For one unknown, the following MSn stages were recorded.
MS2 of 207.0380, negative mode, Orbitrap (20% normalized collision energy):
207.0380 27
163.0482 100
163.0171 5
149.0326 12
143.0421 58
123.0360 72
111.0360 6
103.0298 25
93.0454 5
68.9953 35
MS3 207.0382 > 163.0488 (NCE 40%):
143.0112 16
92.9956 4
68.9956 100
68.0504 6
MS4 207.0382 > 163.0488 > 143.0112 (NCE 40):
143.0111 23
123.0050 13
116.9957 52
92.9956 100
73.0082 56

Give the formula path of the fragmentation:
C7H6F3N2O2- -(CO2)-> C6H6F3N2-
Adduct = [M-H]-
Formula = C7H7F3N2O2
Smiles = Cc1cn(CC(=O)O)nc1C(F)(F)F
